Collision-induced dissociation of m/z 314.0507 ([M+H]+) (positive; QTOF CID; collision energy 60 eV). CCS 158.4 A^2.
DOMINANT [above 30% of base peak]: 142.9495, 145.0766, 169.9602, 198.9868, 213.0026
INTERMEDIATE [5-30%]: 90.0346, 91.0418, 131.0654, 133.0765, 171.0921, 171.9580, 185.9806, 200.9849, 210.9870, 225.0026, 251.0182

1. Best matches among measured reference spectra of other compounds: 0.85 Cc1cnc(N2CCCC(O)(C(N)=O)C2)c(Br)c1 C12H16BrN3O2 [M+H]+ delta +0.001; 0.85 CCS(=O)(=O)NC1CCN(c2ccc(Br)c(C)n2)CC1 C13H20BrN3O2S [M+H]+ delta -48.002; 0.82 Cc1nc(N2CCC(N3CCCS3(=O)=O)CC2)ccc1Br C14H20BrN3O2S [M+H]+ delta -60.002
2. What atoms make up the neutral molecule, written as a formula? C12H16BrN3O2
3. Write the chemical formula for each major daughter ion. 213.0026 C8H10BrN2+, 210.9870 C8H8BrN2+, 198.9868 C7H8BrN2+, 169.9602 C6H5BrN+, 145.0766 C9H9N2+
4. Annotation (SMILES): Cc1nc(N2CCCC(O)(C(N)=O)C2)ccc1Br
